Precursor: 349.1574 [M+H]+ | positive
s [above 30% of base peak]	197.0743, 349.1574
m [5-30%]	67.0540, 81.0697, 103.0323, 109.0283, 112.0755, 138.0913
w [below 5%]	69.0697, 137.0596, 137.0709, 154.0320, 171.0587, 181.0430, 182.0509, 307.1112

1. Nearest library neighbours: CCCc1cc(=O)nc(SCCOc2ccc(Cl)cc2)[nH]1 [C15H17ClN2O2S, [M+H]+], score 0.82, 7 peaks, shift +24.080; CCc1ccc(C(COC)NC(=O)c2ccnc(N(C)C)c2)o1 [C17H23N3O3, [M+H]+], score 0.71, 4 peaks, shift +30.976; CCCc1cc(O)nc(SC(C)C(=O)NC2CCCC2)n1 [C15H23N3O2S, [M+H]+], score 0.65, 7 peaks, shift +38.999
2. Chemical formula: C18H24N2O3S
3. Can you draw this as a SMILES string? CCc1c(C)[nH]c(SCCOc2ccc(OC(C)C)cc2)nc1=O
4. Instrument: Orbitrap ID-X
5. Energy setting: NCE 20/30/60 merged
